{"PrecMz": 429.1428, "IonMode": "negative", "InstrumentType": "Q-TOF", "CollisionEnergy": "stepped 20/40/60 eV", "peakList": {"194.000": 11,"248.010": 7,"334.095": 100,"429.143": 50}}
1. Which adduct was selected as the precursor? [M-H]-
2. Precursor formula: C18H21ClF3N6O-
3. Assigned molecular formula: C18H22ClF3N6O
4. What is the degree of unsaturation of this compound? 9
5. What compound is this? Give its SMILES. Cc1nc(CN2CCN(C(C)C(=O)Nc3ccc(Cl)c(C(F)(F)F)c3)CC2)n[nH]1
